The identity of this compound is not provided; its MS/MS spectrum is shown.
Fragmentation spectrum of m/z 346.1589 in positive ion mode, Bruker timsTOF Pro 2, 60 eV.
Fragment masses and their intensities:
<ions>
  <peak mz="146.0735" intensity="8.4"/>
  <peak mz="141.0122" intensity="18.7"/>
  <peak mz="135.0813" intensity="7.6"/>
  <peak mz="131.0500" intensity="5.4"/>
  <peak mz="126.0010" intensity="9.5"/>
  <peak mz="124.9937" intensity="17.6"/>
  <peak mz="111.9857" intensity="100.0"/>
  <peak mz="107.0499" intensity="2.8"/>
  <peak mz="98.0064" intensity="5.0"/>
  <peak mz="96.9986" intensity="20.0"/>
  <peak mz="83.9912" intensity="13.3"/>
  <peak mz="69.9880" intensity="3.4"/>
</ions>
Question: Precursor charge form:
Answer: [M+H]+
Question: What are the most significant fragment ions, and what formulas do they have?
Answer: 141.0122 C5H5N2OS+; 124.9937 C5H3NOS+; 111.9857 C4H2NOS+; 96.9986 C4H3NS+; 83.9912 C3H2NS+
Question: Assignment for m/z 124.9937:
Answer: C5H3NOS+
Question: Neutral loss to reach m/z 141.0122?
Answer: C13H19NO
Question: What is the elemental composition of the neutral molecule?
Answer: C18H23N3O2S
Question: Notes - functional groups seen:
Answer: amide, primary amine, benzene ring, piperidine, thiazole
Question: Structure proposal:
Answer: Cc1ccc(OC2CCN(C(=O)c3csc(CN)n3)CC2)cc1C
